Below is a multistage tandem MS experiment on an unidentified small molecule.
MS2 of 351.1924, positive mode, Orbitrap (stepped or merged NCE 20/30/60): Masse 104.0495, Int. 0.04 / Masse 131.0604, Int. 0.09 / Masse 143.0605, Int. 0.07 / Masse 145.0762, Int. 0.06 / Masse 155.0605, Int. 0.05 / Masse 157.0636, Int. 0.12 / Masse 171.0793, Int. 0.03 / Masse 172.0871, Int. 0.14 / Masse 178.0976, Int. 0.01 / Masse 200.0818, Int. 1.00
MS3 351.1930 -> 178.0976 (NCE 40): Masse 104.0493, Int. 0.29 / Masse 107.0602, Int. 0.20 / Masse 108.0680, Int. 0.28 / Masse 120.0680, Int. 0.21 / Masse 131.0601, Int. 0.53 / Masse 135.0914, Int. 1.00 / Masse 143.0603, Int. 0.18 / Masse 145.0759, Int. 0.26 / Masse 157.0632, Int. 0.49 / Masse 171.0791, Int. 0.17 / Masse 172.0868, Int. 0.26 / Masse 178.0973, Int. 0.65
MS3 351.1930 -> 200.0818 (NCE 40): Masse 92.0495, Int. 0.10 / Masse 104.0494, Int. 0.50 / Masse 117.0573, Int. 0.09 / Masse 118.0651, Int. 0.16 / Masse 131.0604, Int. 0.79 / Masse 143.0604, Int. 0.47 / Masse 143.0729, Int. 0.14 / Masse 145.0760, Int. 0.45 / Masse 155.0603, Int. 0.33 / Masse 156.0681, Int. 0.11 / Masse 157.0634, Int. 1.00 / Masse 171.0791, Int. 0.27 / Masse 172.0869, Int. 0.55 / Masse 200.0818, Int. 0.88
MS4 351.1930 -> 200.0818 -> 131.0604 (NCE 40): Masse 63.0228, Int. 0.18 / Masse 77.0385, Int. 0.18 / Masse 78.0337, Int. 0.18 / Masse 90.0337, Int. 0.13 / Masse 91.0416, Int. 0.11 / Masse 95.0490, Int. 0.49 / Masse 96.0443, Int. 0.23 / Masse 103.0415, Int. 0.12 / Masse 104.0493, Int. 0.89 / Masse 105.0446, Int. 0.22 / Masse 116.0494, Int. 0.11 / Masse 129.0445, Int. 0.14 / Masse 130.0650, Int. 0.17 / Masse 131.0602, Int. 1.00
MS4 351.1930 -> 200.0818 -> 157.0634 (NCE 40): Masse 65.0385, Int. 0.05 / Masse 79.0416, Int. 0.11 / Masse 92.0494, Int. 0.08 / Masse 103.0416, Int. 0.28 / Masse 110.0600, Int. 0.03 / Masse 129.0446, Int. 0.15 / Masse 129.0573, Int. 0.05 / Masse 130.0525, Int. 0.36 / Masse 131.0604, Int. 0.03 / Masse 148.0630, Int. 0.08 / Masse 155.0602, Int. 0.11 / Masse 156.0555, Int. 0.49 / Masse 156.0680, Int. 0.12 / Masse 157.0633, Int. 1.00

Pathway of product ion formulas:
C19H23N6O+ -(C10H11N3)-> C9H12N3O+
C19H23N6O+ -(C8H13N3)-> C11H10N3O+ -(C3H3NO)-> C8H7N2+
C19H23N6O+ -(C8H13N3)-> C11H10N3O+ -(C2H3O)-> C9H7N3+
Ion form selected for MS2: [M+H]+
Neutral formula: C19H22N6O
Canonical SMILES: Cn1ccc(Nc2ccc(C(=O)N3CCC(c4ncc[nH]4)CC3)cc2)n1
